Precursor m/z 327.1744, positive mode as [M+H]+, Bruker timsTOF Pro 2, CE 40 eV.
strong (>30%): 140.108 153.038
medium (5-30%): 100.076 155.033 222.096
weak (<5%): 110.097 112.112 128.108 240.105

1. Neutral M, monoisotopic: 326.1664
2. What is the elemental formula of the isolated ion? C16H27N2O3S+
3. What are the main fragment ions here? 153.038 C8H9OS+; 140.108 C8H14NO+; 100.076 C5H10NO+
4. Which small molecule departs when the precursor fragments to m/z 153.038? C8H18N2O2
5. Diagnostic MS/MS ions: 100.076 = methylene-morpholinium
6. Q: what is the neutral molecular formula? C16H26N2O3S
7. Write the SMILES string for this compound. CCc1cc(C(=O)NCC(C)(O)CN2CCOCC2)sc1C
8. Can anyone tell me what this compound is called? 4-ethyl-N-[2-hydroxy-2-methyl-3-(morpholin-4-yl)propyl]-5-methylthiophene-2-carboxamide
